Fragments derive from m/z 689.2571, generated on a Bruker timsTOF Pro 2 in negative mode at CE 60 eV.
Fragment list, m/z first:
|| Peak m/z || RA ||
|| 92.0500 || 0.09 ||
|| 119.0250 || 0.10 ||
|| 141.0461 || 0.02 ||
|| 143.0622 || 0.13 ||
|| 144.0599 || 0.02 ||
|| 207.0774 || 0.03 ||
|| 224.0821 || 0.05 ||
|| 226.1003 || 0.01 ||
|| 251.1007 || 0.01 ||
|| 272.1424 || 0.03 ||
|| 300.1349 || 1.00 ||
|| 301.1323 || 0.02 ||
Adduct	[2M-H]-
Formula	C17H19N3O5
Fragments	300.1349 C16H18N3O3-; 272.1424 C15H18N3O2-; 224.0821 C13H10N3O-; 207.0774 C10H11N2O3-; 143.0622 C9H7N2-
Smiles	COCC1CN(C(=O)c2cc(C(=O)O)nn2-c2ccccc2)CCO1
